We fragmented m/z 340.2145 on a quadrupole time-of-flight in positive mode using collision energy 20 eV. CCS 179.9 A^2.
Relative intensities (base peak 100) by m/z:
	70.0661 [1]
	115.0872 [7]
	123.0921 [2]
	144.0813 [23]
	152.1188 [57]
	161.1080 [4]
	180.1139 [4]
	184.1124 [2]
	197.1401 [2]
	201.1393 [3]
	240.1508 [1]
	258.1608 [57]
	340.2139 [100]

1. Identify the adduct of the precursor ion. [M+H]+
2. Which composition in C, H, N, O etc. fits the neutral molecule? C19H25N5O
3. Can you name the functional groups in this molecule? amide, secondary amine, benzene ring, indole, pyrazole
4. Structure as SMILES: Cc1cnn(CC(C)NCC(=O)NCCc2c[nH]c3ccccc23)c1
